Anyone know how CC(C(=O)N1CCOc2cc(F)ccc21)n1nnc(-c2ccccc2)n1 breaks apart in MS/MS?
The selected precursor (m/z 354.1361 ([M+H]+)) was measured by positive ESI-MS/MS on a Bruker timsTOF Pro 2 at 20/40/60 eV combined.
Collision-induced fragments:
mz,intensity,formula
83.0294,6,C5H4F+
104.0497,12,C7H6N+
109.0450,11,C7H6F+
111.0244,6,C6H4FO+
135.0479,13,C8H6FN+
138.0354,19,C7H5FNO+
139.0554,6,C8H8FO+
147.0669,19,C7H7N4+
150.0718,50,C9H9FN+
152.0510,18,C8H7FNO+
164.0507,5,C9H7FNO+
165.0590,9,
178.0668,13,C10H9FNO+
180.0824,57,C10H11FNO+
208.0773,100,C11H11FNO2+
354.1367,16,C18H17FN5O2+
